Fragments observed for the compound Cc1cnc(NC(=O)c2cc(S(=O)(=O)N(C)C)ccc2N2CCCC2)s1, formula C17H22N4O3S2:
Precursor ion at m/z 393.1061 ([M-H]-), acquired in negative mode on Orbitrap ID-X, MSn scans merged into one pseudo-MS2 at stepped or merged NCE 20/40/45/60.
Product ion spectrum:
> 30 %	393.104 [C17H21N4O3S2-] 225.070 [C10H13N2O2S-] 133.053
5–30 %	321.101 213.090 181.020 141.001 132.045 117.058 63.962 [O2S-]
≤ 5 %	285.093 284.085 [C15H14N3OS-] 180.012 [C8H6NO2S-] 116.050 113.018 [C4H5N2S-] 108.012 [C2H6NO2S-]
